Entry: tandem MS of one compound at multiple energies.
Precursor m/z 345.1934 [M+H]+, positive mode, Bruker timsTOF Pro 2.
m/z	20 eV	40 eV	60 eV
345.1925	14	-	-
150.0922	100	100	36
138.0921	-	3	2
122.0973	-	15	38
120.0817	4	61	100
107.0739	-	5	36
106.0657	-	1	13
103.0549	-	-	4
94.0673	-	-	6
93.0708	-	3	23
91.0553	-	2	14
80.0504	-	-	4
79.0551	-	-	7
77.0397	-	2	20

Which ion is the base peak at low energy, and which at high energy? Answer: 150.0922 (C9H12NO+) and 120.0817 (C8H10N+), respectively.
Q: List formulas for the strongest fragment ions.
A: 150.0922 C9H12NO+, 122.0973 C8H12N+, 120.0817 C8H10N+, 107.0739 C7H9N+, 106.0657 C7H8N+, 91.0553 C7H7+, 77.0397 C6H5+
Q: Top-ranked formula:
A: C18H24N4O3
Q: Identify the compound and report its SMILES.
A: COc1nc(C)cc(C)c1CN1CC2COCC2(c2nnc(C)o2)C1
